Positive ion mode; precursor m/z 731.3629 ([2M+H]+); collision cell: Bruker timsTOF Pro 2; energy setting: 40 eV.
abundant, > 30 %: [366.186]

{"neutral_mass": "365.1773", "formula": "C18H27N3O3S"}
